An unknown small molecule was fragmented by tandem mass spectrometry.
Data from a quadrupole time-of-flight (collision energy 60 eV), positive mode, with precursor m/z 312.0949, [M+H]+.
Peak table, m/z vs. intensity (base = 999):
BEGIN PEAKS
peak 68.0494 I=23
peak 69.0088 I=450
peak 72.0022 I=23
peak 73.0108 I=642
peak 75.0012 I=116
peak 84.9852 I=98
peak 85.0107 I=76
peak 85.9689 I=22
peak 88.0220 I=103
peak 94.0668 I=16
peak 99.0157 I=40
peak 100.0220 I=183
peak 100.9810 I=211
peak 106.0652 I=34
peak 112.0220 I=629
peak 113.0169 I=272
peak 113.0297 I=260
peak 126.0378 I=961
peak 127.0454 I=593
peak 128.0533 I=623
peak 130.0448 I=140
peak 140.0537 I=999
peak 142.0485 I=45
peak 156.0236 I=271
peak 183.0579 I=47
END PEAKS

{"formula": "C12H17N5OS2", "smiles": "C(NC(=O)Nc1nnc(CC)s1)C(C)c1ncc(C)s1"}
